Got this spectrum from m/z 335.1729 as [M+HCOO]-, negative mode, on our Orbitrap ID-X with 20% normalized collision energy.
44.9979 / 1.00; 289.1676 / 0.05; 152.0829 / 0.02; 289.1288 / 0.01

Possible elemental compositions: C8H22N10S (-0.9 ppm), C15H22N4O2 (+1.5 ppm), C10H23ClN8 (+4.4 ppm); 7 CHNOPSFCl formulas within 5 ppm. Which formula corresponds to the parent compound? C15H22N4O2. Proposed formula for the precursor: C16H23N4O4-. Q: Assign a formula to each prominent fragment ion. 289.1676 C15H21N4O2-. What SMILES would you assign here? Cc1noc(C)c1C(C)(C)NC(=O)c1cnn(C(C)C)c1.
